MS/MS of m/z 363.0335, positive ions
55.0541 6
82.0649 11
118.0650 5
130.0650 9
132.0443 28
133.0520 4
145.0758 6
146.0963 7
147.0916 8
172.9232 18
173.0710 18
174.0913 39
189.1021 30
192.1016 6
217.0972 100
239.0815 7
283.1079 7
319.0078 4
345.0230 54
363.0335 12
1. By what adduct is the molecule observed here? [M+H]+
2. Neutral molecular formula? C16H15BrN2O3
3. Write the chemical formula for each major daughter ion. 345.0230 C16H14BrN2O2+; 217.0972 C12H13N2O2+; 189.1021 C11H13N2O+; 174.0913 C11H12NO+; 173.0710 C10H9N2O+; 172.9232 C5H2BrO2+; 132.0443 C8H6NO+; 82.0649 C5H8N+
4. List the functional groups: amide, lactam, benzene ring, furan, aryl bromide
5. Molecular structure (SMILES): O=C(Nc1cccc(N2CCCCC2=O)c1)c1ccc(Br)o1
6. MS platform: Orbitrap ID-X
7. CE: NCE 45%
